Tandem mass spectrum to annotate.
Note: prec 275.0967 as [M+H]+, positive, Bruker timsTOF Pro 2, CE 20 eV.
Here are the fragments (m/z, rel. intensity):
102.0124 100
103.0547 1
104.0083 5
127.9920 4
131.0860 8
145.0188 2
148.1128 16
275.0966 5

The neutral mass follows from [M+H]+ as 275.0967 - 1.0073 = 274.0894 Da.
Mass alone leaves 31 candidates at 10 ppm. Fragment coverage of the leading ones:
C10H15FN4O2S -2.0 ppm, 96%
C13H14N4OS +2.2 ppm, 96%
C11H16FN2O3P +4.3 ppm, 92%
C7H16F2N4O3S -6.2 ppm, 92%
Tie-break: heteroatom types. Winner C13H14N4OS (+2.2 ppm, RDBE 9); runner-up C10H15FN4O2S needs more element kinds.
Explained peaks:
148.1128 C10H14N+, loss of C3HN3OS
131.0860 C10H11+, loss of C3H4N4OS
127.9920 C3H2N3OS+, loss of C10H13N
102.0124 C2H4N3S+, loss of C11H11NO
Spectrum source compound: O=C(NCC1(c2ccccc2)CC1)Nc1nncs1, C13H14N4OS.
